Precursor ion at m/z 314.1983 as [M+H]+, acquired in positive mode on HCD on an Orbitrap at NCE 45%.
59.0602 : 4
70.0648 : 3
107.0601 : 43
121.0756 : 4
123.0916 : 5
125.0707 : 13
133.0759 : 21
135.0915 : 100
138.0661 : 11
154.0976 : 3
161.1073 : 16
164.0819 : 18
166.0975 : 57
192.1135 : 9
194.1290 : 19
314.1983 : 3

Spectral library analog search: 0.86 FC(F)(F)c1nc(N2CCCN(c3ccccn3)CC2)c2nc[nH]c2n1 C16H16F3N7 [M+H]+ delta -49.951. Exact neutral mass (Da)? 313.1903. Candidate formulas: C17H23N5O (+2.4 ppm), C15H28N3O2P (-2.8 ppm), C16H28ClN3O (-3.4 ppm), C9H27N7O3S (+4.5 ppm), C11H25F2N5O3 (-4.9 ppm); 9 CHNOPSFCl formulas within 5 ppm. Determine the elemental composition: C17H23N5O. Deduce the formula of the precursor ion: C17H24N5O+. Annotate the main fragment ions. 194.1290 C10H16N3O+, 166.0975 C8H12N3O+, 164.0819 C8H10N3O+, 161.1073 C10H13N2+, 135.0915 C8H11N2+, 133.0759 C8H9N2+, 125.0707 C6H9N2O+, 107.0601 C6H7N2+. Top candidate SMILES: CCOc1cc(N2CCCN(c3ccccn3)CC2)nc(C)n1.
